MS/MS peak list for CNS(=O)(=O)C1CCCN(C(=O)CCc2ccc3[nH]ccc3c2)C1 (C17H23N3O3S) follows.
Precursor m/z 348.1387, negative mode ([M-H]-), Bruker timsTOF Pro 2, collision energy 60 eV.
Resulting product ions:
{"data": [[177.0695, 11], [142.0656, 8], [93.9970, 100], [92.9891, 16], [64.9712, 24], [63.9631, 30]]}
